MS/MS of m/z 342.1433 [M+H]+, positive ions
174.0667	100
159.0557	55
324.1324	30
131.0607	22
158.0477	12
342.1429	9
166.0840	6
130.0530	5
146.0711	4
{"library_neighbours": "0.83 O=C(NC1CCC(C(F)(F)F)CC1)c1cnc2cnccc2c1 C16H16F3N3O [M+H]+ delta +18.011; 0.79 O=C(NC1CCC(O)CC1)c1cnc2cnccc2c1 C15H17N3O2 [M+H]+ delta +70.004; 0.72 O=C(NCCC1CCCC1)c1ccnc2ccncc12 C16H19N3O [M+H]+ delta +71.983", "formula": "C16H18F3N3O2", "smiles": "O=C(NC1CCC(C(F)(F)F)CC1)c1ccc2[nH]c(CO)nc2c1", "name": "2-(hydroxymethyl)-N-[4-(trifluoromethyl)cyclohexyl]-1H-1,3-benzodiazole-5-carboxamide", "instrument": "Bruker timsTOF Pro 2", "collision_energy": "40 eV", "ccs": "191.6"}
